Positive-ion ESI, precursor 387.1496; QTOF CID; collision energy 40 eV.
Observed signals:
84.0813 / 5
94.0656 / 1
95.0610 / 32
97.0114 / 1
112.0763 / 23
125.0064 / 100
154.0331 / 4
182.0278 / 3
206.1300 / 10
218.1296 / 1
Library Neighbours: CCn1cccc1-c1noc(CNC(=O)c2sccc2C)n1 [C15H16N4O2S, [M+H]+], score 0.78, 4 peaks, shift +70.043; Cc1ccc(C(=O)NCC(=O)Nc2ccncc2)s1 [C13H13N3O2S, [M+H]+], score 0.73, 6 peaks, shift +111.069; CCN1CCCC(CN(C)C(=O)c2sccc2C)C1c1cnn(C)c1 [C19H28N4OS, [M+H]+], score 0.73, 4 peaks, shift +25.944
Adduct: [M+H]+
Formula: C19H22N4O3S
Precursor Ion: C19H23N4O3S+
Fragments: 206.1300 C11H16N3O+; 154.0331 C7H8NOS+; 125.0064 C6H5OS+; 112.0763 C6H10NO+; 95.0610 C5H7N2+; 84.0813 C5H10N+
Rdbe: 11
Smiles: Cc1ccc(C(=O)NCC(=O)N2CCC(C(=O)Nc3ccncc3)CC2)s1
Name: 1-{2-[(5-methylthiophen-2-yl)formamido]acetyl}-N-(pyridin-4-yl)piperidine-4-carboxamide
